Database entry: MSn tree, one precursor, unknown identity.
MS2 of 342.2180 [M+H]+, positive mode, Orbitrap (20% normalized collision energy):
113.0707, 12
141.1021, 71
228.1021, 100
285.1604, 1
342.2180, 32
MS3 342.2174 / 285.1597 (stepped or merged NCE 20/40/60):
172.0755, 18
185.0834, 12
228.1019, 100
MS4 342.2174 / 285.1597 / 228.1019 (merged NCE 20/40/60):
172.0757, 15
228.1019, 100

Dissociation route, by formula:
C20H28N3O2+, minus C3H7N gives C17H21N2O2+, minus C3H7N gives C14H14NO2+
FORMULA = C20H27N3O2
SMILES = CCn1cc(-c2ccc(OC)cc2)cc1C(=O)N1CCCN(C)CC1
NAME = 1-[1-ETHYL-4-(4-METHOXYPHENYL)-1H-PYRROLE-2-CARBONYL]-4-METHYL-1,4-DIAZEPANE
